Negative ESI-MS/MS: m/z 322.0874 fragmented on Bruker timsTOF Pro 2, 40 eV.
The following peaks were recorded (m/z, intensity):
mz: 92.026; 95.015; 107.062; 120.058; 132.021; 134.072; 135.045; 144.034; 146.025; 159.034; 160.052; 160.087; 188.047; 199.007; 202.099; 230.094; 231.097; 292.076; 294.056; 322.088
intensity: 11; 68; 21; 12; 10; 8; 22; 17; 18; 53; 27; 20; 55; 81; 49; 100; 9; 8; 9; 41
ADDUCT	[M-H]-
FORMULA	C14H17N3O4S
SMILES	CC(C)n1nccc1NS(=O)(=O)c1ccc2c(c1)OCCO2
